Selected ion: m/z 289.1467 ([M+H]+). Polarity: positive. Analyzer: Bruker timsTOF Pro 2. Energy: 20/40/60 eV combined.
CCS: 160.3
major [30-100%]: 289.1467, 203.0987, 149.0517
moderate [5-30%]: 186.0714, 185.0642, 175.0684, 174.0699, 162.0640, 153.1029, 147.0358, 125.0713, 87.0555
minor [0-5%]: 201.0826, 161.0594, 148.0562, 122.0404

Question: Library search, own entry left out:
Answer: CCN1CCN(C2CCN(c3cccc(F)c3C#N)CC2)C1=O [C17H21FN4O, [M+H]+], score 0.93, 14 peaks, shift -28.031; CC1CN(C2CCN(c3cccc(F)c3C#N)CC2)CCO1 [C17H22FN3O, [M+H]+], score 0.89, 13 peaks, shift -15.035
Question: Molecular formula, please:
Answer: C15H17FN4O
Question: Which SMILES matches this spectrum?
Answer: N#Cc1c(F)cccc1N1CCC(N2CCNC2=O)CC1
